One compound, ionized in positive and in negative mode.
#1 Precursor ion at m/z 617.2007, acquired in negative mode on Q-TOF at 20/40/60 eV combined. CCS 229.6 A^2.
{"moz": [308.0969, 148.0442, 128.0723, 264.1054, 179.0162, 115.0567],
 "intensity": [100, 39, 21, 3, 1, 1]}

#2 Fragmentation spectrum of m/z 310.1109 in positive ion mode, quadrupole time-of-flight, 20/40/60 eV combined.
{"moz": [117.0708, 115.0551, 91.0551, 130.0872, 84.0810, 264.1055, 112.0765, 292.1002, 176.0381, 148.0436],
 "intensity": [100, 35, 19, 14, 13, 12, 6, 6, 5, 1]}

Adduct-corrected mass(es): 309.1040 from 617.2007 as [2M-H]-; 309.1036 from 310.1109 as [M+H]+.
{"formula": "C15H19NO4S", "fragments": "from the [M+H]+ precursor, 130.0872 C6H12NO2+; 117.0708 C9H9+; 115.0551 C9H7+; 91.0551 C7H7+; 84.0810 C5H10N+", "smiles": "O=C(O)C1CCCN(S(=O)(=O)C2Cc3ccccc3C2)C1"}
